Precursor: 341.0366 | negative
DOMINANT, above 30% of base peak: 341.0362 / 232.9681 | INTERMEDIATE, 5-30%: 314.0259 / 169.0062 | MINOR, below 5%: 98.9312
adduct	[M-H]-
candidate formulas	C14H15ClN2O4S (-0.7 ppm), C9H12F2N4O6S (-2.0 ppm), C14H9F3N2O5 (-7.2 ppm); 129 CHNOPSFCl formulas within 10 ppm
formula	C14H15ClN2O4S
smiles	CC1(C)CC1(C#N)NS(=O)(=O)c1cc2c(cc1Cl)OCCO2
instrument	Bruker timsTOF Pro 2
collision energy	20 eV
ccs	250.8
